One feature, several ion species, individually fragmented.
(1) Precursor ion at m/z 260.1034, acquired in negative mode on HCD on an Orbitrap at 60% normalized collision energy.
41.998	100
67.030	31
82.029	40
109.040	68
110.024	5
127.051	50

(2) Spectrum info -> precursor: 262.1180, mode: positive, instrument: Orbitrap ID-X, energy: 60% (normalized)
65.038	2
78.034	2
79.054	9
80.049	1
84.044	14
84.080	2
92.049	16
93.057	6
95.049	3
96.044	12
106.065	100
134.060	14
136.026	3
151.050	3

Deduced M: 261.1107 from 260.1034 as [M-H]-, 261.1107 from 262.1180 as [M+H]+.
{"formula": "C13H15N3O3", "fragments": "from the [M+H]+ precursor, 134.060 C8H8NO+; 106.065 C7H8N+; 96.044 C5H6NO+; 92.049 C6H6N+; 84.044 C4H6NO+", "smiles": "O=C1CCC(NC(=O)CCc2cccnc2)C(=O)N1"}
